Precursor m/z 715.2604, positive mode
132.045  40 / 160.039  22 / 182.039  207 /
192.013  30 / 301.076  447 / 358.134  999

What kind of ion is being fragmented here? [2M+H]+
What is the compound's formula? C17H19N5O2S
Precursor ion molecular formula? C34H39N10O4S2+
Which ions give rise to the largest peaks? 182.039 C7H8N3OS+, 132.045 C8H6NO+
Output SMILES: O=C(CSc1nncn1C1CC1)Nc1cccc(C(=O)NC2CC2)c1
Which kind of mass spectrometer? Bruker timsTOF Pro 2
Collision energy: 20/40/60 eV combined
CCS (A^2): 254.4
